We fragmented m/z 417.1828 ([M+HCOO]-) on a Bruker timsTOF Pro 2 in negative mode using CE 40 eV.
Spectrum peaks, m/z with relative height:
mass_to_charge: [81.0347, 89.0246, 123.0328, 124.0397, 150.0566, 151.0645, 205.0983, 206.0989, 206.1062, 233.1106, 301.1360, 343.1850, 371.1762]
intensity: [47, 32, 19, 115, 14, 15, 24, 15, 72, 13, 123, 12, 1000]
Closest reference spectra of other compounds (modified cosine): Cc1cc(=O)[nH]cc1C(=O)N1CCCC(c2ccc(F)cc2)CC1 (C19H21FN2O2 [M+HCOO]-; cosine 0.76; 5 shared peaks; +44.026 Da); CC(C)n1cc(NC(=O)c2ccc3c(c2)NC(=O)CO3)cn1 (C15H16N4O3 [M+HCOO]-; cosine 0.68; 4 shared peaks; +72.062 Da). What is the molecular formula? C21H25FN2O3. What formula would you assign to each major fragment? 371.1762 C21H24FN2O3-; 301.1360 C17H18FN2O2-; 124.0397 C6H6NO2-. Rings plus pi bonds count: 10. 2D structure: Cc1occc1C(=O)NC1CCN(C(=O)C(C)(C)c2cccc(F)c2)CC1. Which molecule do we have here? N-{1-[2-(3-fluorophenyl)-2-methylpropanoyl]piperidin-4-yl}-2-methylfuran-3-carboxamide.
